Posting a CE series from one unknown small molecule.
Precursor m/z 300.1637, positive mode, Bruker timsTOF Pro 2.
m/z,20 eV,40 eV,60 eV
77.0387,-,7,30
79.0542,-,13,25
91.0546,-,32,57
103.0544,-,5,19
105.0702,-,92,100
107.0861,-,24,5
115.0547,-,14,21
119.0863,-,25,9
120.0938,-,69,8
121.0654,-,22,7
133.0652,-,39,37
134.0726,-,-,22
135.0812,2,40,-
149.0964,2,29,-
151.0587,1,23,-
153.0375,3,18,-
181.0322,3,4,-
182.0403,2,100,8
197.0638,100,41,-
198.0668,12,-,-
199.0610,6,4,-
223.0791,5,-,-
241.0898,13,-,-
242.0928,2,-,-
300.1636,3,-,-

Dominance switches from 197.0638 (C10H13O2S+) to 105.0702 (C8H9+) across the collision energy range.
Q: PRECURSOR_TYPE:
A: [M+H]+
Q: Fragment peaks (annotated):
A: 241.0898 C12H17O3S+, 197.0638 C10H13O2S+, 182.0403 C9H10O2S+, 153.0375 C8H9OS+, 151.0587 C9H11S+, 149.0964 C10H13O+, 135.0812 C9H11O+, 134.0726 C9H10O+
Q: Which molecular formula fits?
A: C15H25NO3S
Q: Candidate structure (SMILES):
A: CCCNS(=O)(=O)c1cc(C(C)C)c(C)cc1OCC
